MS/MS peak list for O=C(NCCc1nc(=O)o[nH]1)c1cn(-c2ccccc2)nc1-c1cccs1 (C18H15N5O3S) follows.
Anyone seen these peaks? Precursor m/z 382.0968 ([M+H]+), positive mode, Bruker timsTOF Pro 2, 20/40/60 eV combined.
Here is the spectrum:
mass_to_charge = { 77.0394, 104.0500, 122.0062, 150.0015, 197.0425, 253.0438 };
int = { 6, 8, 3, 5, 8, 100 };
assignment = ["C6H5+", "", "", "", "", "C14H9N2OS+"]
Ion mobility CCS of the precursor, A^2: 195.1
